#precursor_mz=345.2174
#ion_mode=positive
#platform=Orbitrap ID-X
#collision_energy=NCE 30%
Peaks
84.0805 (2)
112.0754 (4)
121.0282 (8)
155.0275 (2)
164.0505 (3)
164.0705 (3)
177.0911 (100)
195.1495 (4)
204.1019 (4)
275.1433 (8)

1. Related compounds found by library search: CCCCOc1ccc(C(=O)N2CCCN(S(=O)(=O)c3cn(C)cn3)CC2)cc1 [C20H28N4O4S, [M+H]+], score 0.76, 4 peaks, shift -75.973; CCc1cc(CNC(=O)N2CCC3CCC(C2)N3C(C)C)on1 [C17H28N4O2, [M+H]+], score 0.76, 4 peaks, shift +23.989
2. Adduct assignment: [M+H]+
3. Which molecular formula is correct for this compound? C20H28N2O3
4. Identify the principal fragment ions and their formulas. 204.1019 C12H14NO2+; 177.0911 C11H13O2+; 121.0282 C7H5O2+; 112.0754 C6H10NO+
5. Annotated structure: CC(C)COc1cccc(C(=O)N2CCCCC2C2CNC(=O)C2)c1
